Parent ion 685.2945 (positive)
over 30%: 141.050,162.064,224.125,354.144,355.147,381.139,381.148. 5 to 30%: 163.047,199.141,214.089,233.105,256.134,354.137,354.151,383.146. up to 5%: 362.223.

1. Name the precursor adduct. [2M+Na]+
2. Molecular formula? C17H21N3O4
3. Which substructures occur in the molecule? carboxylic acid; amide; methoxy; benzene ring; pyrazole
4. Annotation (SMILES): C(=O)(O)CC(C)(NC(=O)C(C)n1cccn1)c1cccc(OC)c1
5. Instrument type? Bruker timsTOF Pro 2
6. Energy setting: 60 eV
7. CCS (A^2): 247.6
